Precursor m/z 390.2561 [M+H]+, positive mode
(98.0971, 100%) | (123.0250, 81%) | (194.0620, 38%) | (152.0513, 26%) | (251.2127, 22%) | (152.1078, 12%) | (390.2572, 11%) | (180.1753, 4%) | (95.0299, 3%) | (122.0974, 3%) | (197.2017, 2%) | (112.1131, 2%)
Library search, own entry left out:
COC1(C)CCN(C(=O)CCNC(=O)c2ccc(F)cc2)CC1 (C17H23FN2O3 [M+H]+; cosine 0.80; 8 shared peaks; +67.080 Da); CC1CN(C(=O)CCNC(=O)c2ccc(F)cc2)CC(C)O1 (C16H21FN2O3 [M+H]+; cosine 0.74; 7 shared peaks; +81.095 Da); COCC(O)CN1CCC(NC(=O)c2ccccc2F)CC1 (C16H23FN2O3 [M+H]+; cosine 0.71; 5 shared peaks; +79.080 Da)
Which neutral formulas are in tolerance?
C13H34F2N7O2P (+2.2 ppm), C22H32FN3O2 (+2.5 ppm), C14H33F2N5O5 (+9.9 ppm); 33 CHNOPSFCl formulas within 10 ppm
Molecular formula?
C22H32FN3O2
Anyone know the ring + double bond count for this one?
8
Which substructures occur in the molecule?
amide, tertiary amine, benzene ring, piperidine, aryl fluoride
Any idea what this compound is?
N-(3-{4-[(azepan-1-yl)methyl]piperidin-1-yl}-3-oxopropyl)-4-fluorobenzamide
Molecular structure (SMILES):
O=C(NCCC(=O)N1CCC(CN2CCCCCC2)CC1)c1ccc(F)cc1
Which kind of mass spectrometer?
Bruker timsTOF Pro 2
CE:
40 eV
Collision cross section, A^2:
188.0
